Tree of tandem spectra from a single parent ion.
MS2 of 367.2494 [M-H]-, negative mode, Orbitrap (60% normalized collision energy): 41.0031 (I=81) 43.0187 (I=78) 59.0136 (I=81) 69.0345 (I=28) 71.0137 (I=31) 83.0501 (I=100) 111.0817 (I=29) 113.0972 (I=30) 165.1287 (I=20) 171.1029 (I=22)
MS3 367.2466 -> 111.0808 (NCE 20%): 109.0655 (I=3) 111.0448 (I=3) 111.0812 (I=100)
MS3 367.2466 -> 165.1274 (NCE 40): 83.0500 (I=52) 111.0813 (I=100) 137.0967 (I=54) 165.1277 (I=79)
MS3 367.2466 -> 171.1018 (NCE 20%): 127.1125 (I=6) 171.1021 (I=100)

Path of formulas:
C21H35O5- -(C14H24O4)-> C7H11O-
C21H35O5- -(C10H18O4)-> C11H17O-
C21H35O5- -(C12H20O2)-> C9H15O3-
1. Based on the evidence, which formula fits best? C21H36O5
2. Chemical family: Eicosanoids
3. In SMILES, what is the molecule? CCCCCC(C)(O)C=CC1C(O)CC(O)C1CC=CCCCC(=O)O
4. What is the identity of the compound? Carboprost
